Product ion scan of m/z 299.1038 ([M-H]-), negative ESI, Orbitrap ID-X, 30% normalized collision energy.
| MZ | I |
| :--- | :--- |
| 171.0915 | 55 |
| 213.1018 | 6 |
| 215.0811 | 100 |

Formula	C16H16N2O4
Smiles	c1(O)cc(C)oc(=O)c1C(C)=NNC(=O)c1cccc(C)c1
